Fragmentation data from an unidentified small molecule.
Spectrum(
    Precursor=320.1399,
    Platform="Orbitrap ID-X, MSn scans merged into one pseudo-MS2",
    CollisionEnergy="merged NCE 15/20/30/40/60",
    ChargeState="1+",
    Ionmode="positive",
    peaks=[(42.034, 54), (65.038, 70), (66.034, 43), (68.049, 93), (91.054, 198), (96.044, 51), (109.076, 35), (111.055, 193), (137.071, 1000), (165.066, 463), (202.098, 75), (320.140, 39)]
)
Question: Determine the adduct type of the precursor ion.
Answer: [M+H]+
Question: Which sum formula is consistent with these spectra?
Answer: C16H18FN3O3
Question: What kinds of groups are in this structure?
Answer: amide, benzene ring, aryl fluoride
Question: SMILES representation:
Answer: Cc1ccc(=O)n(C(C)C(=O)NCCOc2ccc(F)cc2)n1
